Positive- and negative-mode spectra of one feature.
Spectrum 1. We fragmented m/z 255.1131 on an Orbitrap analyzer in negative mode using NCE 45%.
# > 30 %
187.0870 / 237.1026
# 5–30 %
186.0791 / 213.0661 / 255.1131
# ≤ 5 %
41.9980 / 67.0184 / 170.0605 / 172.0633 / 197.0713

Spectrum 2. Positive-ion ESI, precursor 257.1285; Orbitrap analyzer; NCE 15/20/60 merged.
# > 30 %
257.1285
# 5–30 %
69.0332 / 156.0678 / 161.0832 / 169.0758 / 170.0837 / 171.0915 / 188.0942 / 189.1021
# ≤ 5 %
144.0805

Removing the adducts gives 256.1204 from 255.1131 as [M-H]-, 256.1212 from 257.1285 as [M+H]+.
{"formula": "C15H16N2O2", "fragments": "from the [M+H]+ precursor, 188.0942 C11H12N2O+, 171.0915 C11H11N2+, 169.0758 C11H9N2+, 156.0678 C10H8N2+, 69.0332 C4H5O+", "smiles": "Cc1cc2[nH]c(=O)cc(C)c2cc1NC(=O)C1CC1"}
